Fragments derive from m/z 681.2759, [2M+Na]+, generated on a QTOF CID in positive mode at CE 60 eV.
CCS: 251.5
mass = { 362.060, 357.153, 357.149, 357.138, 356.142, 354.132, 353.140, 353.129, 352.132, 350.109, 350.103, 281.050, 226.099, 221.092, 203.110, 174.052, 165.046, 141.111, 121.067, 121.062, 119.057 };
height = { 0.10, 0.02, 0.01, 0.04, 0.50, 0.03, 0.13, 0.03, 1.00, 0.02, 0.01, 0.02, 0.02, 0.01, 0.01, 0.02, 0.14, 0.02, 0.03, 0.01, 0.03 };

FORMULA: C19H20FNO3
PRECURSOR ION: C38H40F2N2NaO6+
FRAGMENTS: 352.132 C19H20FNNaO3+
SMILES: COc1ccccc1C(=O)NC1(c2ccc(F)cc2)CCOCC1
NAME: N-[4-(4-fluorophenyl)oxan-4-yl]-2-methoxybenzamide
